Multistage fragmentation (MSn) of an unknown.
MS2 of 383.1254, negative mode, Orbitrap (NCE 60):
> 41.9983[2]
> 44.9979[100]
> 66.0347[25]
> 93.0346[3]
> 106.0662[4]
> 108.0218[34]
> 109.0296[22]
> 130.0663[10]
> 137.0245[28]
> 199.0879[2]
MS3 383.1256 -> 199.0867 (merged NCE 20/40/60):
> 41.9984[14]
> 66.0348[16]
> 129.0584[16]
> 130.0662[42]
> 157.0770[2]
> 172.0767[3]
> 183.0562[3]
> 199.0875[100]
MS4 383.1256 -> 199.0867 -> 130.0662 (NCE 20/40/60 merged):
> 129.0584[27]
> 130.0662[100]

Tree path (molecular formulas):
C20H19N2O6- -(C8H8O5)-> C12H11N2O- -(C3H3NO)-> C9H8N-
- Adduct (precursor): [M+HCOO]-
- Chemical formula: C19H18N2O4
- Any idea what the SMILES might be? O1COc2cc(OCC#CCNC(=O)Nc3ccccc3C)ccc21
